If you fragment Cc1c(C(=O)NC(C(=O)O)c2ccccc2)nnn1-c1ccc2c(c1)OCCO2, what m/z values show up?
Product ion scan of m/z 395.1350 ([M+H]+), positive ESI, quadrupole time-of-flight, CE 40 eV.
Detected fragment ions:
* mz = 135.0447; i = 8; annotation = C8H7O2+
* mz = 160.0399; i = 52; annotation = C9H6NO2+
* mz = 162.0558; i = 9; annotation = C9H8NO2+
* mz = 176.0701; i = 23
* mz = 188.0351; i = 46
* mz = 188.0714; i = 63
* mz = 190.0867; i = 11
* mz = 216.0661; i = 100
